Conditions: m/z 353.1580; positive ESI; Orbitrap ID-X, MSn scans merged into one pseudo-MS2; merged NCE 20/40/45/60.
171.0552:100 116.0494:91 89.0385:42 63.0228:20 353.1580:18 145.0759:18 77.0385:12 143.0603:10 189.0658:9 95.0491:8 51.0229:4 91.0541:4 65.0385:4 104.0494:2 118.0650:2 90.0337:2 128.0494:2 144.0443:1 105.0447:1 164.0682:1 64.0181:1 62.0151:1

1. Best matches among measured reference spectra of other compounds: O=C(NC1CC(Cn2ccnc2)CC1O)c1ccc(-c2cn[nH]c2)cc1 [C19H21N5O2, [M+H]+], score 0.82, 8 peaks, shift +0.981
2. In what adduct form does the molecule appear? [M+H]+
3. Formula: C17H19F3N4O
4. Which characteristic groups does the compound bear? amide; tertiary amine; benzene ring; pyrrolidine; imidazole; trifluoromethyl
5. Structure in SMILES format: C(=O)(NCC1CCN(CC(F)(F)F)C1)c1cncn1-c1ccccc1
